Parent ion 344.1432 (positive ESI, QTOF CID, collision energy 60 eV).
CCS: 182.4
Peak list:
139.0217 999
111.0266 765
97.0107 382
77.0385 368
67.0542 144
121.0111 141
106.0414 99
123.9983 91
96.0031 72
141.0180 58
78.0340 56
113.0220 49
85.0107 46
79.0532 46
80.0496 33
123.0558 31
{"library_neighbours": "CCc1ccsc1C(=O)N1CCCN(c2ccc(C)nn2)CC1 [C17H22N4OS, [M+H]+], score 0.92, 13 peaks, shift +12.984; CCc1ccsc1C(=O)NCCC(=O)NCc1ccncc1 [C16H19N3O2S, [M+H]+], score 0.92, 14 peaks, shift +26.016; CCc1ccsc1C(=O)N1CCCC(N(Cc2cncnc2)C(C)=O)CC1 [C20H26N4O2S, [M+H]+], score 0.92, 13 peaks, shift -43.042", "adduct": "[M+H]+", "candidate_formulas": "C26H17N (-0.5 ppm), C18H21N3O2S (+1.4 ppm), C16H20F3N3S (+8.5 ppm); 59 CHNOPSFCl formulas within 10 ppm", "formula": "C18H21N3O2S", "precursor_ion": "C18H22N3O2S+", "groups": "amide; pyridine; piperidine; thiophene", "smiles": "CCc1ccsc1C(=O)N1CCC(NC(=O)c2cccnc2)CC1"}
